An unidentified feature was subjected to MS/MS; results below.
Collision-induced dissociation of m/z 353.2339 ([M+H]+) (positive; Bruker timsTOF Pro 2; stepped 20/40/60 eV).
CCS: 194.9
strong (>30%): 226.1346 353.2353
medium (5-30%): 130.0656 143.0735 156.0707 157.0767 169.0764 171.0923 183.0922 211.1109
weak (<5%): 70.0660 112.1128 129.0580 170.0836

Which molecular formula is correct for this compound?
C21H28N4O
Give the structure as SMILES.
C1(C)CCCCN1C(=O)CN1CCN(c2ccnc3ccccc23)CC1
